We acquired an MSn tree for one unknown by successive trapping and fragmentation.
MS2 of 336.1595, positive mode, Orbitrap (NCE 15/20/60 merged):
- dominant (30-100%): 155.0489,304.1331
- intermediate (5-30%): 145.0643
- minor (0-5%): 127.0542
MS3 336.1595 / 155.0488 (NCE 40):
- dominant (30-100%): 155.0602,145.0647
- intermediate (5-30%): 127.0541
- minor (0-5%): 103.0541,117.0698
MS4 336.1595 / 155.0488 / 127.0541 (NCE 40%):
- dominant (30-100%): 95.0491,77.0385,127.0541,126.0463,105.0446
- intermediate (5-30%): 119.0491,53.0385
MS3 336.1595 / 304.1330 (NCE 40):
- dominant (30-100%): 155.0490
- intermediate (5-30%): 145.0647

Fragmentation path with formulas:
C21H22NO3+, minus C10H15NO2 gives C11H7O+, minus CO gives C10H7+
C21H22NO3+, minus CH4O gives C20H18NO2+
adduct: [M+H]+
formula: C21H21NO3
smiles: COc1cccc(C(CNC(=O)c2cccc3ccccc23)OC)c1
